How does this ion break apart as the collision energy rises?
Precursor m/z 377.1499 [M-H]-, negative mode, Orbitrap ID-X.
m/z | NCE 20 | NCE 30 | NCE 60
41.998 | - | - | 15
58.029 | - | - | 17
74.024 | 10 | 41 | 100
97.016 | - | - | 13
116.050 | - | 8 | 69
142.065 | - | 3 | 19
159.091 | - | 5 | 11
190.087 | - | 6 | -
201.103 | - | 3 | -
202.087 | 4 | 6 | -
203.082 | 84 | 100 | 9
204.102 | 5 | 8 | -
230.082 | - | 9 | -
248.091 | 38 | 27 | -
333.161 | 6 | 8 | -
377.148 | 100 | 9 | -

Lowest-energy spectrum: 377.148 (C22H21N2O4-) on top. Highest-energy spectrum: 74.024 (C2H4NO2-) on top.
- Identify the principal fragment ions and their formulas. 248.091 C13H14NO4-; 203.082 C11H11N2O2-; 159.091 C10H11N2-; 142.065 C10H8N-; 116.050 C8H6N-; 97.016 C4H3NO2-; 74.024 C2H4NO2-; 58.029 C2H4NO-
- Which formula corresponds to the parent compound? C22H22N2O4
- What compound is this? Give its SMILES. O=C(CCc1ccc2c(c1)CCO2)NC(Cc1c[nH]c2ccccc12)C(=O)O
